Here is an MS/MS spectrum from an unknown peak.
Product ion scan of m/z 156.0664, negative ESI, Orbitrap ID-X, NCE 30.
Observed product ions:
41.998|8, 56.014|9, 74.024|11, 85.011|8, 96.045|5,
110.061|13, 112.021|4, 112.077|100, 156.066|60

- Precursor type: [M-H]-
- Neutral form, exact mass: 157.0739
- Fragment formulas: 112.077 C6H10NO-, 110.061 C6H8NO-, 74.024 C2H4NO2-
- Fingerprint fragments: 74.024 = glycinate, 41.998 = cyanate
- Empirical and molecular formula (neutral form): C7H11NO3
- Which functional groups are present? carboxylic acid; amide
- Assigned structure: CC1CC1C(=O)NCC(=O)O
